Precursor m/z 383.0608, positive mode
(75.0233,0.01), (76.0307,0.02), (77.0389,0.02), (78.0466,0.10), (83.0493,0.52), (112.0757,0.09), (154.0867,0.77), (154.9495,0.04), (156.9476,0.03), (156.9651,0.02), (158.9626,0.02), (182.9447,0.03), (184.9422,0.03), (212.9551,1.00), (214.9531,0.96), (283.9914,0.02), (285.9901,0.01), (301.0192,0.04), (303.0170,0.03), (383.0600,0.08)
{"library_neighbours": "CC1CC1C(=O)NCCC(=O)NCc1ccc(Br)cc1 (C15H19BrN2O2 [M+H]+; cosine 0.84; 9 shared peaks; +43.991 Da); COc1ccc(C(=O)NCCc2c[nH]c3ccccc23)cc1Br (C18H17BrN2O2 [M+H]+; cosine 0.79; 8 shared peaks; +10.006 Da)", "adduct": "[M+H]+", "neutral_mass": "382.0528", "formula": "C16H19BrN2O4", "precursor_ion": "C16H20BrN2O4+", "smiles": "CC1CC1C(=O)NCCC(=O)NCc1cc(Br)c2c(c1)OCO2", "instrument": "Bruker timsTOF Pro 2", "collision_energy": "stepped 20/40/60 eV", "ccs": "188.8"}
